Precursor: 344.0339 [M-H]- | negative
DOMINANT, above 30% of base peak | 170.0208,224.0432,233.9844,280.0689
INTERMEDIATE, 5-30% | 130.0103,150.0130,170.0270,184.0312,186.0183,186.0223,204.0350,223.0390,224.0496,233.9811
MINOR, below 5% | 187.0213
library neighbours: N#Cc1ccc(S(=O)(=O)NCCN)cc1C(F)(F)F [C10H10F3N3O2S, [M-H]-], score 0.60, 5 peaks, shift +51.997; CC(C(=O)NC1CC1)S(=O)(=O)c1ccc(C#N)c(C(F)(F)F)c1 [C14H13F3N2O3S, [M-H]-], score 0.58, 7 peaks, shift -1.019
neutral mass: 345.0395
candidate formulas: C15H11N3O5S (-2.2 ppm), C13H10F3N3O3S (+4.9 ppm), C15H9ClFN5O2 (-4.9 ppm), C9H17FN3O4PS2 (+8.6 ppm); 110 CHNOPSFCl formulas within 10 ppm
formula: C13H10F3N3O3S
precursor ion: C13H9F3N3O3S-
groups: sulfone; nitrile; benzene ring; trifluoromethyl
smiles: CCc1nc(CS(=O)(=O)c2ccc(C#N)c(C(F)(F)F)c2)no1
instrument: Bruker timsTOF Pro 2
collision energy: stepped 20/40/60 eV
ccs: 168.2
